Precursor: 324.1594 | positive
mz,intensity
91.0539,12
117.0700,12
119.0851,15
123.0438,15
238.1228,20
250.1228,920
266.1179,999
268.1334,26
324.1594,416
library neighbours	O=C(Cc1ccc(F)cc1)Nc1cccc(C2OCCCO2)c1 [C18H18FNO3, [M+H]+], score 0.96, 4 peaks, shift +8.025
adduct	[M+H]+
neutral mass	323.1521
candidate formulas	C20H21NO3 (-0.1 ppm), C18H23F2NS (+0.6 ppm), C12H23ClFN5O2 (-1.0 ppm), C14H27Cl2N3O (-3.1 ppm), C15H21F4NO2 (+4.0 ppm); 18 CHNOPSFCl formulas within 5 ppm
formula	C20H21NO3
smiles	O=C(Nc1cccc(C2OCCCO2)c1)C1(c2ccccc2)CC1
instrument	Orbitrap ID-X
collision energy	NCE 15%
